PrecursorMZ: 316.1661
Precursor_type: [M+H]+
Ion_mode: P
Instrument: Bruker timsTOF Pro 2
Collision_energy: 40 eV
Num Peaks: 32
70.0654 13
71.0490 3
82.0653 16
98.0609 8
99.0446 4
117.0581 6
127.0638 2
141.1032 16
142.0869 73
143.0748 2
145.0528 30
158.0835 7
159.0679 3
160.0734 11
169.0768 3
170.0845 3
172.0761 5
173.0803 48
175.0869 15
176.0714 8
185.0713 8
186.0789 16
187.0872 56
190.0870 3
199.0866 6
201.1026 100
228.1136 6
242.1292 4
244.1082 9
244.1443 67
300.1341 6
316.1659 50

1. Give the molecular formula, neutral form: C17H21N3O3
2. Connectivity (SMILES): COCC(=O)N1CCN(c2ccnc3ccc(OC)cc23)CC1
